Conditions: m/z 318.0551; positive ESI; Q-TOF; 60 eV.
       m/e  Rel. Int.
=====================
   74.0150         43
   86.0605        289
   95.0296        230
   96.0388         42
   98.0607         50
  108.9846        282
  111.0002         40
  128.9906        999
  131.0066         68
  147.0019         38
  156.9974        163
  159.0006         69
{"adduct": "[M+H]+", "neutral_mass": "317.0466", "precursor_ion": "C13H14ClFNO5+", "fragments": "128.9906 C6H3ClF+; 95.0296 C6H4F+; 86.0605 C4H8NO+", "formula": "C13H13ClFNO5", "rdbe": "7", "groups": "carboxylic acid, amide, benzene ring, morpholine, aryl fluoride, aryl chloride", "smiles": "O=C(O)C1CN(C(=O)COc2ccc(F)c(Cl)c2)CCO1"}
